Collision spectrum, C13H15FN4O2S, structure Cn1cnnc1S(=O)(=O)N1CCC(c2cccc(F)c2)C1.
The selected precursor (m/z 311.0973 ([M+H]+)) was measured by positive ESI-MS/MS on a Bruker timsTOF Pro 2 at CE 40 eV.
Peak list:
Large, over 30% at m/z 84.0560 [C3H6N3+],109.0452 [C7H6F+],149.0767 [C10H10F+],163.0290,175.0290.
Medium, 5 to 30% at m/z 83.0484,129.0701 [C10H9+],130.0077,133.0454 [C9H6F+],134.0528 [C9H7F+],135.0604 [C9H8F+],146.0024 [C3H4N3O2S+],147.0604 [C10H8F+],164.0871 [C10H11FN+],311.0974 [C13H16FN4O2S+].
Small, up to 5% at m/z 115.0544 [C9H7+],127.0545 [C10H7+],128.0622,148.0174 [C3H6N3O2S+],247.1352.
